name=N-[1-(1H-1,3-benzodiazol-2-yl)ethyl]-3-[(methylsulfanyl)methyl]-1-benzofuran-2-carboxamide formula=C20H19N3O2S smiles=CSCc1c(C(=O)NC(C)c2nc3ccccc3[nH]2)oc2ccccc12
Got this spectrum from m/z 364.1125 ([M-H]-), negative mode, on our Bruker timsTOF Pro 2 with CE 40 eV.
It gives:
moz=143.062 rel=1.00 ion=C9H7N2- | moz=158.073 rel=0.09 ion=C9H8N3- | moz=117.046 rel=0.07 ion=C7H5N2- | moz=172.040 rel=0.04 ion=C10H6NO2- | moz=186.067 rel=0.02 ion=C10H8N3O-
